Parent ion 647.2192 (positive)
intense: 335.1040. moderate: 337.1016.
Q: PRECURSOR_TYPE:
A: [2M+Na]+
Q: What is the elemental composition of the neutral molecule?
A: C14H20N2O4S
Q: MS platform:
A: Bruker timsTOF Pro 2
Q: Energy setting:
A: 40 eV
Q: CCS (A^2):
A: 236.8
